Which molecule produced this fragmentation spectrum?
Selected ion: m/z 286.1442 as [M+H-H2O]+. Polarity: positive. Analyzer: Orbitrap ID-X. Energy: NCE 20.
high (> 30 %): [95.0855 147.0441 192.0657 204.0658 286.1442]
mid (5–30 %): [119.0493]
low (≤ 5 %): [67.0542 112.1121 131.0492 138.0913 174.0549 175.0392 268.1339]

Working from [M+H-H2O]+: M = 286.1442 + 17.0033 = 303.1475 Da.
A 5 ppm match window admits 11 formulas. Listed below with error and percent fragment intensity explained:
C8H23FN5O4P +1.1 ppm, 96%
C17H21NO4 +1.4 ppm, 100%
C12H24F3NO2S -1.6 ppm, 61%
C15H23F2NOS +2.1 ppm, 74%
Assigned: C17H21NO4; ppm error +1.4; rings + double bonds 8.
Assign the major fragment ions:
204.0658 C11H10NO3+, loss of C6H10
192.0657 C10H10NO3+, loss of C7H10
147.0441 C9H7O2+, loss of C8H13NO
119.0493 C8H7O+, loss of C9H13NO2
95.0855 C7H11+, loss of C10H9NO3
Which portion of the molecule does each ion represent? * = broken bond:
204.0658 *CNC(=O)C1Cc2ccccc2C(=O)O1
192.0657 *NC(=O)C1Cc2ccccc2C(=O)O1
147.0441 *C1Cc2ccccc2C(=O)O1
119.0493 *Cc1ccccc1C(*)=O
Formula C17H21NO4 - structure O=C1OC(C(=O)NCC2(O)CCCCC2)Cc2ccccc21.
